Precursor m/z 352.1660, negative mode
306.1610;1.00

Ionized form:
[M+HCOO]-
Possible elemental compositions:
C11H25N5O3S (0.0 ppm), C11H22F5N3O (-1.6 ppm), C14H21F4N3 (+2.1 ppm), C19H21N3O (-2.2 ppm), C11H23ClFN7 (-3.1 ppm); 8 CHNOPSFCl formulas within 5 ppm
What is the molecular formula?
C19H21N3O
Which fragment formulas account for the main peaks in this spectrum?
306.1610 C19H20N3O-
Which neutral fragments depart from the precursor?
CH2O2 (formic acid from the adduct) to 306.1610
2D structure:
CC(C)C(=O)NC(Cc1ccccc1)c1nc2ccccc2[nH]1
Instrument:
Orbitrap ID-X
Which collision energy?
NCE 15
